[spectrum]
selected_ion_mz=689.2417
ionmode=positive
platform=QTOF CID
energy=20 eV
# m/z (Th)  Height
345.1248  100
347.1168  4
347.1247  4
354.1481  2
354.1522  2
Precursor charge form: [2M+H]+. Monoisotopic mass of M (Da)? 344.1170. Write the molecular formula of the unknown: C16H19F3N2OS. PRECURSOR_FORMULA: C32H39F6N4O2S2+.
